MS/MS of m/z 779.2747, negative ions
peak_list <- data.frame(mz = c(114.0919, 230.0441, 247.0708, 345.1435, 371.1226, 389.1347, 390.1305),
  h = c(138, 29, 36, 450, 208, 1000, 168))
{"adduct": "[2M-H]-", "formula": "C20H23FN2O3S", "precursor_ion": "C40H45F2N4O6S2-", "fragments": "247.0708 C13H12FN2S-; 114.0919 C6H12NO-", "smiles": "CC(C)(CC(=O)O)CC(=O)NC1CCCc2nc(-c3ccc(F)cc3)sc21", "instrument": "Bruker timsTOF Pro 2", "collision_energy": "60 eV", "ccs": "268.6"}
